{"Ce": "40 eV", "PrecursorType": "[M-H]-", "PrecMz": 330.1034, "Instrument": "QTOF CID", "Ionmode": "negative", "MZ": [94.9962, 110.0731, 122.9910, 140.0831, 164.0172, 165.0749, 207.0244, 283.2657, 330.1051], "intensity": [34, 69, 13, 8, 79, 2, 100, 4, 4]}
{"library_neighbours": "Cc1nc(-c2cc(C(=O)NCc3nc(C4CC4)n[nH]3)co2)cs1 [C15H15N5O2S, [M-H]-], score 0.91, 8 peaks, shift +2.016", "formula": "C15H17N5O2S", "fragments": "207.0244 C9H7N2O2S-; 164.0172 C8H6NOS-; 110.0731 C5H8N3-", "smiles": "Cc1nc(-c2cc(C(=O)NCc3nnc(C(C)C)[nH]3)co2)cs1"}
